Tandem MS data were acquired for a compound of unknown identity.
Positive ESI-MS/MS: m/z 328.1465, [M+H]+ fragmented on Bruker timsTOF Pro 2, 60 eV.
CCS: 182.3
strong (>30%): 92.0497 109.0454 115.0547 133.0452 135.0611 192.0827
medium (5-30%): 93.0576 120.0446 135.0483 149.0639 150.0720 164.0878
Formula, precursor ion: C18H19FN3O2+. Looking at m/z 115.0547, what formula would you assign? C9H7+. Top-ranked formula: C18H18FN3O2. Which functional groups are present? amide; lactam; benzene ring; pyridine; aryl fluoride. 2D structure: CN1C(=O)CC(NC(=O)Cc2cccnc2)C1c1ccc(F)cc1.
